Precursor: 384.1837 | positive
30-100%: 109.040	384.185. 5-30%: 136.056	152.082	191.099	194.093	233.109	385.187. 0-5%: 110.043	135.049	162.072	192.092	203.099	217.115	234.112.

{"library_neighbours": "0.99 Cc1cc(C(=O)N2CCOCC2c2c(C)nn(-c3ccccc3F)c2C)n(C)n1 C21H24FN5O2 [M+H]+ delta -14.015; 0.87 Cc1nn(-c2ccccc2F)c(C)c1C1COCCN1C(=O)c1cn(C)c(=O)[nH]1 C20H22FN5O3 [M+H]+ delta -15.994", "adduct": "[M+H]+", "formula": "C20H22FN5O2", "precursor_ion": "C20H23FN5O2+", "fragments": "233.109 C13H14FN2O+; 194.093 C9H12N3O2+; 191.099 C11H12FN2+", "name": "3-[1-(2-fluorophenyl)-3,5-dimethyl-1H-pyrazol-4-yl]-4-(1-methyl-1H-pyrazole-5-carbonyl)morpholine", "smiles": "Cc1nn(-c2ccccc2F)c(C)c1C1COCCN1C(=O)c1ccnn1C", "instrument": "Bruker timsTOF Pro 2", "collision_energy": "stepped 20/40/60 eV", "ccs": "190.0"}
